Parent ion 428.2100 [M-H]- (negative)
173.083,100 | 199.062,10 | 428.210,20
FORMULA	C25H27N5O2
FRAGMENTS	199.062 C10H7N4O-; 173.083 C9H9N4-
SMILES	Cn1cnnc1-c1cccc(NC(=O)C2CC3CCCCC3N2C(=O)c2ccccc2)c1
INSTRUMENT	Orbitrap ID-X
COLLISION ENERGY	NCE 45
